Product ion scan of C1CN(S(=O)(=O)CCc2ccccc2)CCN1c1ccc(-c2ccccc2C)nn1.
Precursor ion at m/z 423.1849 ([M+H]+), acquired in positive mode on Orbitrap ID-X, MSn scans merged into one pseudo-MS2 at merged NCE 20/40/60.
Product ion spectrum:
51.0229; 57 / 65.0385; 29 / 77.0385; 34 / 79.0540; 41 / 91.0541; 100 / 95.0490; 48 / 105.0696; 202 / 115.0541; 72 / 142.0650; 33 / 169.0760; 105 / 171.0915; 26 / 186.1025; 431 / 198.1025; 292 / 210.1025; 28 / 212.1183; 236 / 224.1183; 248 / 226.1340; 47 / 253.1450; 48 / 255.1607; 33 / 423.1848; 1000
